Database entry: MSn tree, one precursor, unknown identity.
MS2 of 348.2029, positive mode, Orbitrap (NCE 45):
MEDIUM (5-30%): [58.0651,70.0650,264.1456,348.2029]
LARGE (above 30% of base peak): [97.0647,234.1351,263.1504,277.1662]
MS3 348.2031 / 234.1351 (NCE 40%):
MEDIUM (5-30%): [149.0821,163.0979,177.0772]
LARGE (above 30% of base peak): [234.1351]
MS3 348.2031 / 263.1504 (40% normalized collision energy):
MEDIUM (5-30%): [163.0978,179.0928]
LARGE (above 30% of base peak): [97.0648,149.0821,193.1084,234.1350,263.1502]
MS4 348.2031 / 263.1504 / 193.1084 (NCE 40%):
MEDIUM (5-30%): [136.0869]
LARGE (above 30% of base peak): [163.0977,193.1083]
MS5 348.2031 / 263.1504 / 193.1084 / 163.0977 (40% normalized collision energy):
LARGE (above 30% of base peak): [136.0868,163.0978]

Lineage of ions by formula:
C17H26N5O3+, minus C6H10O2 gives C11H16N5O+
C17H26N5O3+, minus C4H7NO gives C13H19N4O2+, minus C4H6O gives C9H13N4O+, minus CH2O gives C8H11N4+
1. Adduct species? [M+H]+
2. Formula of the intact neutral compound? C17H25N5O3
3. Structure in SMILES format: C1(=O)CN(c2cc(N3CCOC4(CCCOC4)C3)ncn2)CCN1C
